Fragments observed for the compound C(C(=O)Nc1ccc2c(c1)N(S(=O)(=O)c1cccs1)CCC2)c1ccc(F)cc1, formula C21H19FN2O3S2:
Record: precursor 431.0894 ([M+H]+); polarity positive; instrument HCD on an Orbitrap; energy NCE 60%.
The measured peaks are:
peak_list <- data.frame(mz_values = c(283.1242, 265.1136, 203.0634, 148.0990, 148.0754, 147.0913, 145.0756, 132.0803, 132.0678, 130.0647, 120.0804, 109.0444, 103.0538),
  intensity_values = c(6.7, 3.2, 3.9, 17.7, 7.4, 100.0, 8.1, 3.1, 9.9, 41.2, 3.0, 18.4, 3.0),
  assignment = c("C17H16FN2O+", "C17H14FN2+", NA, "C9H12N2+", "C9H10NO+", "C9H11N2+", "C9H9N2+", "C9H10N+", NA, "C9H8N+", "C8H10N+", "C7H6F+", "C8H7+"))
